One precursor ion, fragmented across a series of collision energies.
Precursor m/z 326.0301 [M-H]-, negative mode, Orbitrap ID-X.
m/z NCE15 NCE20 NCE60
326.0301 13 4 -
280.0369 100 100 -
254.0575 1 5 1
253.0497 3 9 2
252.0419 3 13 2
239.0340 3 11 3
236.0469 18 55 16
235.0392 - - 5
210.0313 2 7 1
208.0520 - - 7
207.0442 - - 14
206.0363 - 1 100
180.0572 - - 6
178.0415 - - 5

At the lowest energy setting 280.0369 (C16H8O5-) is the base peak; at the highest, 206.0363 (C14H6O2-) is.
{"fragments": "280.0369 C16H8O5-, 252.0419 C15H8O4-, 239.0340 C14H7O4-, 236.0469 C15H8O3-, 207.0442 C14H7O2-, 206.0363 C14H6O2-", "formula": "C16H9NO7", "class": "Benzenoids > Phenanthrenes and derivatives", "smiles": "O=C(O)c1cc2c(c3c1c([N+](=O)[O-])cc1ccc(O)cc13)OCO2", "name": "Aristolochic acid C", "reported_from": "Aristolochia zollingeriana, Aristolochia pubescens, Aristolochia kankauensis and 2 more"}
